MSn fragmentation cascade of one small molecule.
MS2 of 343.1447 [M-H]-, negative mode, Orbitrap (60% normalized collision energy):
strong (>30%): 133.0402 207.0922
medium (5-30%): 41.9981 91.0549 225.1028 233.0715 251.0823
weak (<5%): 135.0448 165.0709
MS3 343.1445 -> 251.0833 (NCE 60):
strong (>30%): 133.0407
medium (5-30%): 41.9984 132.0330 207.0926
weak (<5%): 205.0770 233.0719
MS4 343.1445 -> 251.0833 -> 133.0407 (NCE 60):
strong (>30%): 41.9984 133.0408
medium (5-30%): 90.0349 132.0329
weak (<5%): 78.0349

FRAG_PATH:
C22H19N2O2- -(C7H8)-> C15H11N2O2- -(C8H6O)-> C7H5N2O-
Question: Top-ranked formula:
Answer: C22H20N2O2
Question: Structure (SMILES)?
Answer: Cc1ccccc1C(=O)Nc1ccccc1NC(=O)c1ccccc1C
